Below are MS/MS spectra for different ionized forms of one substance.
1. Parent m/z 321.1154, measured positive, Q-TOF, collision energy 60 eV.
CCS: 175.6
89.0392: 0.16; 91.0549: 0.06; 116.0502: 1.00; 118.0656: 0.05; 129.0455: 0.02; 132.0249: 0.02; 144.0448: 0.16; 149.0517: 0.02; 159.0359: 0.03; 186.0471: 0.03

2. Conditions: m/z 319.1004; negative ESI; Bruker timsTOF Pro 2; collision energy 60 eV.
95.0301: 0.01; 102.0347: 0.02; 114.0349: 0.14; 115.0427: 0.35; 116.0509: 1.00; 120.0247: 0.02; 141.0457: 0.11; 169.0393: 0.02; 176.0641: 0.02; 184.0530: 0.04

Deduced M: 320.1081 from 321.1154 as [M+H]+; 320.1077 from 319.1004 as [M-H]-.
Which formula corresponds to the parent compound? C18H13FN4O
Give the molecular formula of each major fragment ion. from the [M-H]- precursor, 184.0530 C10H6N3O-, 141.0457 C9H5N2-, 116.0509 C8H6N-, 114.0349 C8H4N-
Assigned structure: O=C(Nc1c[nH]nc1-c1ccccc1F)c1ccc2[nH]ccc2c1
Putative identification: N-[3-(2-fluorophenyl)-1H-pyrazol-4-yl]-1H-indole-5-carboxamide
